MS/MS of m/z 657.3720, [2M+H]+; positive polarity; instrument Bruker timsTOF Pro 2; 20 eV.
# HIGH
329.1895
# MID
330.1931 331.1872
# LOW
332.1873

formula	C16H28N2O3S
fragments	329.1895 C16H29N2O3S+
